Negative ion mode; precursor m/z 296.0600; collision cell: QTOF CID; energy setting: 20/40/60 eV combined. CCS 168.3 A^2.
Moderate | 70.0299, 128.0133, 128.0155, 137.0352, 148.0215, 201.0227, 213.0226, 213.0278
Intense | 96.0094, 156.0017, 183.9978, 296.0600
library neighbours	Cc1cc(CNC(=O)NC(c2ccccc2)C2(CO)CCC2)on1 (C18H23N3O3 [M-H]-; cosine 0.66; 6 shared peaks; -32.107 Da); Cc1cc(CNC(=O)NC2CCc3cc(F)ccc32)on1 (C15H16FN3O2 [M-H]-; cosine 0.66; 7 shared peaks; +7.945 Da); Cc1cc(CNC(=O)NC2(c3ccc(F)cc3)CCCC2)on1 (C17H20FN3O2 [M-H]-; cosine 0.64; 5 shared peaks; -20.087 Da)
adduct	[M-H]-
formula	C13H13ClFN3O2
fragments	183.9978 C8H4ClFNO-; 156.0017 C7H4ClFN-; 148.0215 C8H3FNO-; 137.0352 C6H5N2O2-; 70.0299 C3H4NO-
groups	urea, benzene ring, aryl fluoride, aryl chloride
smiles	Cc1cc(CNC(=O)NCc2ccc(F)c(Cl)c2)on1
